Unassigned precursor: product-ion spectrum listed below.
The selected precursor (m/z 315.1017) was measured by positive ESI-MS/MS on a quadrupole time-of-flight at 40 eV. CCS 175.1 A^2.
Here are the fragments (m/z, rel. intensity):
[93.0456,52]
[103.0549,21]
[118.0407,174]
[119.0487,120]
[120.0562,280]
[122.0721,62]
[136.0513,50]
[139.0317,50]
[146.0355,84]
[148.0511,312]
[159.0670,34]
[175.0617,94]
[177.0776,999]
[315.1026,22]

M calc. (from [M+H]+): 315.1017 - 1.0073 = 314.0944 Da
61 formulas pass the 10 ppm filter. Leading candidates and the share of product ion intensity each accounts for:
C11H12F2N6O3 +1.7 ppm, 100%
C14H14N6OS -1.8 ppm, 100%
C13H18N2O5S +2.5 ppm, 100%
C15H20Cl2N2O -2.7 ppm, 100%
C16H15ClN4O +3.1 ppm, 100%
Product-ion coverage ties C16H15ClN4O with C11H12F2N6O3; formula assigned as C16H15ClN4O (+3.1 ppm, RDBE 11).
Explained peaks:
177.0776 C8H9N4O+, loss of C8H7Cl
175.0617 C8H7N4O+, loss of C8H9Cl
159.0670 C8H7N4+, loss of C8H9ClO
148.0511 C7H6N3O+, loss of C9H10ClN
146.0355 C7H4N3O+, loss of C9H12ClN
139.0317 C8H8Cl+, loss of C8H8N4O
120.0562 C6H6N3+, loss of C10H10ClNO
118.0407 C6H4N3+, loss of C10H12ClNO
Substructures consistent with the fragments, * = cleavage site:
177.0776 *N(C)C(=O)c1ccc2nncn2c1
175.0617 *N(C)C(=O)c1ccc2nncn2c1
148.0511 *C(=O)c1ccc2nncn2c1
146.0355 *C(=O)c1ccc2nncn2c1
Result: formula C16H15ClN4O, SMILES CC(c1ccc(Cl)cc1)N(C)C(=O)c1ccc2nncn2c1
